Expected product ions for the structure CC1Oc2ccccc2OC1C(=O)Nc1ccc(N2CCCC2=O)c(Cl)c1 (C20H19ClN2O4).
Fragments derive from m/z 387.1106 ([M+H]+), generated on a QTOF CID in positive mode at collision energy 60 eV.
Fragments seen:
69.0337  403 (C4H5O+) | 77.0388  197 (C6H5+) | 81.0336  344 (C5H5O+) | 103.0546  139 (C8H7+) | 107.0493  139 (C7H7O+) | 109.0288  800 (C6H5O2+) | 121.0287  336 (C7H5O2+) | 121.0747  588 | 134.0364  140 | 135.0442  125 (C8H7O2+) | 141.0218  236 (C6H6ClN2+) | 147.0554  328 (C8H7N2O+) | 149.0601  792 (C9H9O2+) | 175.0872  683 (C10H11N2O+) | 176.0944  1000 (C10H12N2O+) | 187.0866  261 (C11H11N2O+) | 209.0476  179 (C10H10ClN2O+) | 211.0587  263 | 243.1138  186
